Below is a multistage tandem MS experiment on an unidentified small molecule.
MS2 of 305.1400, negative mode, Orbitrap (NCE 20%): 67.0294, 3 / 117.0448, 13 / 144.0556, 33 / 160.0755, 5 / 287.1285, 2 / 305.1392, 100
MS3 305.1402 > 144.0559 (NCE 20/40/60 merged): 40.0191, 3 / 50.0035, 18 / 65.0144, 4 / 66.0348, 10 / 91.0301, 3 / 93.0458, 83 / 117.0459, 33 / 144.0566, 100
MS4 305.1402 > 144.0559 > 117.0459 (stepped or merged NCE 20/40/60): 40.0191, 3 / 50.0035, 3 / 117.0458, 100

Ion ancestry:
C18H17N4O- -(C10H11NO)-> C8H6N3- -(CHN)-> C7H5N2-
1. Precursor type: [M-H]-
2. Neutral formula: C18H18N4O
3. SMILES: Cc1cc(C)c(NC(=O)c2ccc(-n3cccn3)nc2)c(C)c1
